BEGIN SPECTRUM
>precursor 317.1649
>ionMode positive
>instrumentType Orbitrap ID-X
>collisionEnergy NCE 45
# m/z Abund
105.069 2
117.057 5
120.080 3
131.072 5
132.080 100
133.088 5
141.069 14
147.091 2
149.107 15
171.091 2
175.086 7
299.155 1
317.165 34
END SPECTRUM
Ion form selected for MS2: [M+H]+. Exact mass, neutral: 316.1576. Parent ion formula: C21H21N2O+. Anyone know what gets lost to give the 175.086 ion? C11H10. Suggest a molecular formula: C21H20N2O. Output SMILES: O=C(Cc1cccc2ccccc12)NCc1ccc(C2CC2)nc1.
